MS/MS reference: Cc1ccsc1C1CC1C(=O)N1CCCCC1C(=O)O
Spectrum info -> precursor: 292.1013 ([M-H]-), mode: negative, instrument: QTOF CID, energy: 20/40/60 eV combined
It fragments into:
97.012 (26, C5H5S-), 128.071 (3, C6H10NO2-), 135.027 (5, C8H7S-), 137.043 (3, C8H9S-), 163.023 (76, C9H7OS-), 220.116 (14, C13H18NS-), 248.112 (27, C14H18NOS-), 292.102 (100, C15H18NO3S-)
